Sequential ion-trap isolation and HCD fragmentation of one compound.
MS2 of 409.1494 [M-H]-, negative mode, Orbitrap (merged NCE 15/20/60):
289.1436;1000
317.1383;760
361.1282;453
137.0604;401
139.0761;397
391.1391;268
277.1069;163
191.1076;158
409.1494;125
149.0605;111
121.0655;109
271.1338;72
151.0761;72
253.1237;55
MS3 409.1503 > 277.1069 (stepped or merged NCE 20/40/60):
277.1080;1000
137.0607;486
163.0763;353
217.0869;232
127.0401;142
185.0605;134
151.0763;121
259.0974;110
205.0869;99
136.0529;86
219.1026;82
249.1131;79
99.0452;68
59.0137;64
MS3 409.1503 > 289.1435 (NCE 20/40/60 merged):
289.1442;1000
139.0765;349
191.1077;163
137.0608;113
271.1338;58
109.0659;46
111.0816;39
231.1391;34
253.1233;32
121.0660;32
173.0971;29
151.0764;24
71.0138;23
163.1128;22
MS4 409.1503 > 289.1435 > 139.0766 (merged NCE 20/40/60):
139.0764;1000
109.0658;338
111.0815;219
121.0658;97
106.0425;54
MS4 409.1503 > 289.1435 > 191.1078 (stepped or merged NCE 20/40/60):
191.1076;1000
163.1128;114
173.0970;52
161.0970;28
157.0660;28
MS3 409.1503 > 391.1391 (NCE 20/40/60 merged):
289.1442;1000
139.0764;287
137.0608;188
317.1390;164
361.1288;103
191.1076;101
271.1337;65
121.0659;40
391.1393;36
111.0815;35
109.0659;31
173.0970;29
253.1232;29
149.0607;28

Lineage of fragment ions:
C20H25O9- -(C5H8O4)-> C15H17O5-
C20H25O9- -(C3H4O5)-> C17H21O4- -(C9H10O2)-> C8H11O2-
C20H25O9- -(C3H4O5)-> C17H21O4- -(C5H6O2)-> C12H15O2-
C20H25O9- -(H2O)-> C20H23O8-
formula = C20H26O9
class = Lipids and lipid-like molecules > Prenol lipids
smiles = CC1=CC(=O)C(O)C2(C)C1CC1OC(=O)C(O)C3(O)C(C)C(O)C4(O)OCC13C42
name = 13,21-dihydroeurycomanone
main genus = Eurycoma
